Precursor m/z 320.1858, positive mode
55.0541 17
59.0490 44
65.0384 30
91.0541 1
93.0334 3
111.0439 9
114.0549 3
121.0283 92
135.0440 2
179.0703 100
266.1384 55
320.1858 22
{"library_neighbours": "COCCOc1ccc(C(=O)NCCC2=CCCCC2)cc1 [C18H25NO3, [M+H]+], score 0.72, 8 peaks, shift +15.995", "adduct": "[M+H]+", "neutral_mass": "319.1784", "candidate_formulas": "C18H25NO4 (+0.5 ppm), C11H25N7O2S (-1.6 ppm), C19H26FNS (+4.8 ppm); 11 CHNOPSFCl formulas within 5 ppm", "formula": "C18H25NO4", "smiles": "COCCOc1ccc(C(=O)N2CCC(OCC3CC3)C2)cc1", "instrument": "Orbitrap ID-X, MSn scans merged into one pseudo-MS2", "collision_energy": "NCE 20/30/40/60 merged"}
